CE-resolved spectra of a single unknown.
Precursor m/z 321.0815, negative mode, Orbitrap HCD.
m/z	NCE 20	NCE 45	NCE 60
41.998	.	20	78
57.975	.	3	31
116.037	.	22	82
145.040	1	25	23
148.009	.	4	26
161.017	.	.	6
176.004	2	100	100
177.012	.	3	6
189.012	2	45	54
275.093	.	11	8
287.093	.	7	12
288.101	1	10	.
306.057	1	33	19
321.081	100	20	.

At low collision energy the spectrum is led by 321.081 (C17H13N4OS-); at high energy, 176.004 (C8H4N2OS-) takes over.
What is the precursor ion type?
[M-H]-
Assigned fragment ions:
306.057 C16H10N4OS-; 189.012 C9H5N2OS-; 176.004 C8H4N2OS-; 148.009 C7H4N2S-; 145.040 C8H5N2O-; 116.037 C7H4N2-; 41.998 CNO-
Formula:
C17H14N4OS
Identify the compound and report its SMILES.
Cn1c(CSc2nc(=O)c3ccccc3[nH]2)nc2ccccc21
